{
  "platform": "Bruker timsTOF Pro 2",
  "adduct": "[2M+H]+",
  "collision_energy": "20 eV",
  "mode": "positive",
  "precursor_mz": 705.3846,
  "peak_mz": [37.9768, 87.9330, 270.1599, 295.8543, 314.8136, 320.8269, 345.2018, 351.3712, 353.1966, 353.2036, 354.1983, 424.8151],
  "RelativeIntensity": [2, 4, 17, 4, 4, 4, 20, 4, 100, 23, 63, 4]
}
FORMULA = C20H24N4O2
GROUPS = amide; lactam; benzene ring; pyrazole
NAME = N-(1-benzyl-2-oxopyrrolidin-3-yl)-2-(4,5,6,7-tetrahydro-1H-indazol-3-yl)acetamide
SMILES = O=C(Cc1n[nH]c2c1CCCC2)NC1CCN(Cc2ccccc2)C1=O
